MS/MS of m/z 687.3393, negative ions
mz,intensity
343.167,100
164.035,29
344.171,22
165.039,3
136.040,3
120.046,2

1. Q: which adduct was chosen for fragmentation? [2M-H]-
2. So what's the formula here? C19H24N2O4
3. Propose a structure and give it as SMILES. COc1c(C)cc(CN(C)C(=O)Cn2c(C)cc(O)cc2=O)cc1C
4. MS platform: Bruker timsTOF Pro 2
5. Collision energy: 20/40/60 eV combined
6. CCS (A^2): 258.6
